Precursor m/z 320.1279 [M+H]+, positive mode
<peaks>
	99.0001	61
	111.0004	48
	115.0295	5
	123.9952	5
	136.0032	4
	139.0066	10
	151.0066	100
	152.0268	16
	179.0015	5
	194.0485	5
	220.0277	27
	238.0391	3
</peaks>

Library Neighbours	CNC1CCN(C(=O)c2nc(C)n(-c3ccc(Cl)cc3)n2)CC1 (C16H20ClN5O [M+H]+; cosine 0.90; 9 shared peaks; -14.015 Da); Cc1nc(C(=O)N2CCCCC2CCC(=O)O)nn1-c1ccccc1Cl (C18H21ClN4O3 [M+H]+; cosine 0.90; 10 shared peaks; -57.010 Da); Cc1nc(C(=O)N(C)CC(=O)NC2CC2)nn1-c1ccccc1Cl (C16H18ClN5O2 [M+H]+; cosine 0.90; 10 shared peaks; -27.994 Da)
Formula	C15H18ClN5O
Fragments	220.0277 C10H7ClN3O+, 194.0485 C9H9ClN3+, 111.0004 C6H4Cl+
Rdbe	9
Smiles	Cc1nc(C(=O)N2CCC(CN)C2)nn1-c1ccccc1Cl
Instrument	Bruker timsTOF Pro 2
Collision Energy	60 eV
Ccs	173.8
